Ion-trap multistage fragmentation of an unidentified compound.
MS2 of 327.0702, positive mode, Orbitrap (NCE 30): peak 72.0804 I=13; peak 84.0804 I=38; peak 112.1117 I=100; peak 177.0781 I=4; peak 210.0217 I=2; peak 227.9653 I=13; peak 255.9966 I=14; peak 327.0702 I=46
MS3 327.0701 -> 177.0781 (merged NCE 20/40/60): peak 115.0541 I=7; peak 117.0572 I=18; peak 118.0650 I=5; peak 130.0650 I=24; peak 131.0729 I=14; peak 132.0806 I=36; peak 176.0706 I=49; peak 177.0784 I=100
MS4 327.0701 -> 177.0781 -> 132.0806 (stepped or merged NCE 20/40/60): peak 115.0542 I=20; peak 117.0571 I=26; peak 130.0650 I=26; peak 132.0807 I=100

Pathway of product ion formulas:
C14H20BrN2O2+ -(C4H9BrN)-> C10H11NO2+ -(CHO2)-> C9H10N+
Which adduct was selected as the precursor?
[M+H]+
Which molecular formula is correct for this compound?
C14H19BrN2O2
Compound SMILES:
C1CCCN1CCCNc1cc(Br)cc(C(=O)O)c1
